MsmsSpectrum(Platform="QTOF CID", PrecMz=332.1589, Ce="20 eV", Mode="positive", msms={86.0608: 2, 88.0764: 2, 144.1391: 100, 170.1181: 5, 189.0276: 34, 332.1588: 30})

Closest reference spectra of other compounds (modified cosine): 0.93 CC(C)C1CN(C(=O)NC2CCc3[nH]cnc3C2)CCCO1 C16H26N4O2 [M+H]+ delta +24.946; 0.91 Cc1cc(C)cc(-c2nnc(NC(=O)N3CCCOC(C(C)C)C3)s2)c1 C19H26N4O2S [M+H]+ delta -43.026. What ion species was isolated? [M+H]+. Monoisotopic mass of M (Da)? 331.1508. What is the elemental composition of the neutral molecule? C15H20F3N3O2. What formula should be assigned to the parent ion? C15H21F3N3O2+. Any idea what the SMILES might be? CC(C)C1CN(C(=O)Nc2cc(C(F)(F)F)ccn2)CCCO1.
